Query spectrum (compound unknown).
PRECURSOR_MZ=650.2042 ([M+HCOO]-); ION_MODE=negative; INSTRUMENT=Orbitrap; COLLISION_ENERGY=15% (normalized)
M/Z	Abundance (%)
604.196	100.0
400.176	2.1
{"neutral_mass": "605.2050", "neutral_losses": "CH2O2 (formic acid from the adduct) to 604.196", "formula": "C32H27F4N5O3", "rdbe": "20", "smiles": "CCOc1ccc(-n2c(C(C)N(Cc3cccnc3)C(=O)Cc3ccc(F)c(C(F)(F)F)c3)nc3ncccc3c2=O)cc1"}
